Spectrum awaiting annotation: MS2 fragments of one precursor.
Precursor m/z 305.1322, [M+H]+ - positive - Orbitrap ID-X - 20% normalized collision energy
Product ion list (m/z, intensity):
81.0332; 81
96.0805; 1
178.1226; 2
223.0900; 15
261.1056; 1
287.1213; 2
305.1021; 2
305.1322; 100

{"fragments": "223.0900 C11H15N2OS+; 81.0332 C5H5O+", "formula": "C16H20N2O2S", "groups": "amide; tertiary amine; piperidine; furan; thiophene", "smiles": "O=C(NCC1CCN(Cc2ccco2)CC1)c1cccs1"}
